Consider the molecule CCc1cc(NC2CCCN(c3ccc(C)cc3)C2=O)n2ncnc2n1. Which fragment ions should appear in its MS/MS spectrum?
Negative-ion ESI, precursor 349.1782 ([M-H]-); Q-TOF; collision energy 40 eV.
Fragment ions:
strong (>30%): 106.0662 147.0679 162.0793 202.1093 321.1828
medium (5-30%): 132.0441 134.0754 187.1017 214.1103 349.1773
weak (<5%): 120.0578 321.1728
CCS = 194.5
